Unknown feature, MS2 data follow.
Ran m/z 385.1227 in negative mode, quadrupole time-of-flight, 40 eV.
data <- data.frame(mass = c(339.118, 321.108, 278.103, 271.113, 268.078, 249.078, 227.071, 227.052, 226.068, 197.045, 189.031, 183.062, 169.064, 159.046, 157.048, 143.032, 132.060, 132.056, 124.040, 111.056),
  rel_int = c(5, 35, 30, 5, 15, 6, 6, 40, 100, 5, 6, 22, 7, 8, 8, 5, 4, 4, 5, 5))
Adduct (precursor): [M+HCOO]-
Formula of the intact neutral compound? C16H18F2N2O4
Write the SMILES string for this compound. c1(C2CC2C(=O)N2CC(O)CC2C(N)=O)ccc(OC(F)F)cc1
